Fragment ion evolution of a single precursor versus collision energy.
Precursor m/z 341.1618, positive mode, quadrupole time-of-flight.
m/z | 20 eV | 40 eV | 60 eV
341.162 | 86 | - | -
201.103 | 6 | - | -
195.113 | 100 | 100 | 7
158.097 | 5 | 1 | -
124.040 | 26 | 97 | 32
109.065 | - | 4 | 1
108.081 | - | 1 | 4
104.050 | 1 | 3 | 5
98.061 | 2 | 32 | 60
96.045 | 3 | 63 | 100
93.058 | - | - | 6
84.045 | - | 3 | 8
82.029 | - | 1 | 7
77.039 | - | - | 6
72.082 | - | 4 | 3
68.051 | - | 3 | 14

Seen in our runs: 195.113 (C10H15N2O2+) tops the low-energy scan, 96.045 (C5H6NO+) tops the high-energy scan.
{"adduct": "[M+H]+", "fragments": "195.113 C10H15N2O2+; 124.040 C6H6NO2+; 98.061 C5H8NO+; 96.045 C5H6NO+; 68.051 C4H6N+", "formula": "C18H20N4O3", "name": "2,4-dimethyl-N-[2-methyl-1-(3-phenyl-1,2,4-oxadiazol-5-yl)propyl]-1,3-oxazole-5-carboxamide", "smiles": "Cc1nc(C)c(C(=O)NC(c2nc(-c3ccccc3)no2)C(C)C)o1"}
